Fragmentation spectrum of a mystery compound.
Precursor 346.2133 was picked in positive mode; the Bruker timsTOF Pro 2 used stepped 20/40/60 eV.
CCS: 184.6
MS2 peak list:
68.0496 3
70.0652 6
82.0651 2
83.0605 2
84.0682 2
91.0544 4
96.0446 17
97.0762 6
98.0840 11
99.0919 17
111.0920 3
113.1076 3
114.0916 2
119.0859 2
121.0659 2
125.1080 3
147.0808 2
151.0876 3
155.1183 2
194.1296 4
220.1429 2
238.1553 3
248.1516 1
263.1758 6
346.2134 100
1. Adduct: [M+H]+
2. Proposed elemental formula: C19H27N3O3
3. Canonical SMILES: Cc1ccc(OCC(O)CN2CCN(Cc3cc(C)no3)CC2)cc1
